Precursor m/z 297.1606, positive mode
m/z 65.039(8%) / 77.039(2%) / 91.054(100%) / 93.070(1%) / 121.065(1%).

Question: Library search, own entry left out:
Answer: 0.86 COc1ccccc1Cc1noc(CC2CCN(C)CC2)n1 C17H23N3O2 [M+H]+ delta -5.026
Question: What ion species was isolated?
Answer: [M+H]+
Question: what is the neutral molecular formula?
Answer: C18H20N2O2
Question: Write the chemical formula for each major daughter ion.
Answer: 91.054 C7H7+; 65.039 C5H5+
Question: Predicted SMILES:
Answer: COc1ccccc1CN(CCO)Cc1ccc(C#N)cc1
Question: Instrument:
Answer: Bruker timsTOF Pro 2
Question: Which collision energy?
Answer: 60 eV
Question: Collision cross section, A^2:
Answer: 171.3
